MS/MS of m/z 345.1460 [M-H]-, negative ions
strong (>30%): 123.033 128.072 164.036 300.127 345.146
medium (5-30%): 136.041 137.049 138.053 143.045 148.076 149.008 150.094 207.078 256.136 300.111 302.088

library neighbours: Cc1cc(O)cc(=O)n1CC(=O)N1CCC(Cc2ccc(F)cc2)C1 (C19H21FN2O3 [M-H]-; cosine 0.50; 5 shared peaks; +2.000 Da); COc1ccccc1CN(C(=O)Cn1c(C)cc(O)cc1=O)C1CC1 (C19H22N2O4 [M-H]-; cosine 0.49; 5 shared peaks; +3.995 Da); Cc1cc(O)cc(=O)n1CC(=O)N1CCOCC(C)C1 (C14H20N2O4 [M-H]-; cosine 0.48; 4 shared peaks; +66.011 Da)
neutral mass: 346.1529
candidate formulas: C9H24F2N8S2 (-0.2 ppm), C18H22N2O5 (+1.2 ppm), C17H23N4O2P (-7.5 ppm); 68 CHNOPSFCl formulas within 10 ppm
formula: C18H22N2O5
fragments: 300.127 C17H18NO4-, 300.111 C16H16N2O4-, 207.078 C10H11N2O3-, 164.036 C8H6NO3-, 148.076 C9H10NO-, 137.049 C7H7NO2-, 136.041 C7H6NO2-, 123.033 C6H5NO2-
neutral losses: CH3NO (formamide (or NH3 + CO)) to 300.127
rdbe: 9
groups: amide, methoxy, benzene ring, furan
smiles: COc1ccc(OC(C)C)c(NC(=O)C(C)NC(=O)c2ccoc2)c1
name: 2-[(furan-3-yl)formamido]-N-[5-methoxy-2-(propan-2-yloxy)phenyl]propanamide
instrument: Bruker timsTOF Pro 2
collision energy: 20/40/60 eV combined
ccs: 192.0
